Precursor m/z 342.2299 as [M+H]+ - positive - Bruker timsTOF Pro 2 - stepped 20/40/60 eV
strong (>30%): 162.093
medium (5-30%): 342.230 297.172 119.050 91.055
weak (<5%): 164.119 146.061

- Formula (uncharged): C19H27N5O
- SMILES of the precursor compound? CCc1nc(C2CCN(C(=O)c3ccccc3CN(C)C)CC2)n[nH]1
